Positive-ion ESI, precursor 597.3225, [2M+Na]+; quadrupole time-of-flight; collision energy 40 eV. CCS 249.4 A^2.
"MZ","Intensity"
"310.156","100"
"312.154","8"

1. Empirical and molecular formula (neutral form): C13H25N3O2S
2. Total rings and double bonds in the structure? 3
